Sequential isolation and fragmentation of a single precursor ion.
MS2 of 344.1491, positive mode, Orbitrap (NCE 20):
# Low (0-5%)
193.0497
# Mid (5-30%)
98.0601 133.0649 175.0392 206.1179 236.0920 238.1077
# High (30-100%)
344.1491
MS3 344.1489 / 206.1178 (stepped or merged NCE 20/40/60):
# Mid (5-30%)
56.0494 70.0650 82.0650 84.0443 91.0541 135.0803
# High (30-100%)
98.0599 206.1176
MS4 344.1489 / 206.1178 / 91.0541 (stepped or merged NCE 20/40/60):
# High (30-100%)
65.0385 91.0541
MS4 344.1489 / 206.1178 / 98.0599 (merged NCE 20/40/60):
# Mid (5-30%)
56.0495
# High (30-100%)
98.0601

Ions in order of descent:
C19H22NO5+, minus C7H6O3 gives C12H16NO2+, minus C5H9NO2 gives C7H7+
C19H22NO5+, minus C7H6O3 gives C12H16NO2+, minus C7H8O gives C5H8NO+
Adduct	[M+H]+
Formula	C19H21NO5
Smiles	O=C(O)c1ccc(OCC(O)CN2CCOc3ccccc3C2)cc1
